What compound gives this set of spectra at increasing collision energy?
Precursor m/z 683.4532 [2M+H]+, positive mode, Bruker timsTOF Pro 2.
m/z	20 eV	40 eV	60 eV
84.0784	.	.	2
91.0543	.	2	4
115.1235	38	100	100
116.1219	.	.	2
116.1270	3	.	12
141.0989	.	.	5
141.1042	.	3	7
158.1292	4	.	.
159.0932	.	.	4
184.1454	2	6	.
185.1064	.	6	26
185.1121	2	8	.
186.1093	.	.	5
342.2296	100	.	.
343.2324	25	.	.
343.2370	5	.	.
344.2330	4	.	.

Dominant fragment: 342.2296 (C19H28N5O+) at low energy, 115.1235 (C6H15N2+) at high energy.
Which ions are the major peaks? 342.2296 C19H28N5O+, 115.1235 C6H15N2+
Neutral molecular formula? C19H27N5O
Please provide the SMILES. CCN1CCN(C(=O)NC(C)c2cnn(Cc3ccccc3)c2)CC1
Name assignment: N-[1-(1-benzyl-1H-pyrazol-4-yl)ethyl]-4-ethylpiperazine-1-carboxamide
